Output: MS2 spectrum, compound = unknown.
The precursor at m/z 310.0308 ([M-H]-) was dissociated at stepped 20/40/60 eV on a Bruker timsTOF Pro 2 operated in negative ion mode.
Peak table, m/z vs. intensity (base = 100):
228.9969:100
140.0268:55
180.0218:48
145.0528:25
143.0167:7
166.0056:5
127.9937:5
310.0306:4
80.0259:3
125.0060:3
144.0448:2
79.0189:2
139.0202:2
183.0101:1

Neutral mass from [M-H]-: 310.0308 + 1.0073 = 311.0381 Da.
Elemental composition C14H14ClNO3S (-0.7 ppm, RDBE 8), picked from 70 formulas within 10 ppm.
Here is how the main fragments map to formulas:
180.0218 C9H7ClNO-, loss of C5H6O2S
166.0056 C8H5ClNO-, loss of C6H8O2S
145.0528 C9H7NO-, loss of C5H6ClO2S
143.0167 C6H7O2S-, loss of C8H6ClNO
140.0268 C7H7ClN-, loss of C7H6O3S
125.0060 C6H5OS-, loss of C8H8ClNO2
Verdict: Cc1ccc(Cl)cc1NC(=O)CS(=O)c1ccoc1C (formula C14H14ClNO3S).
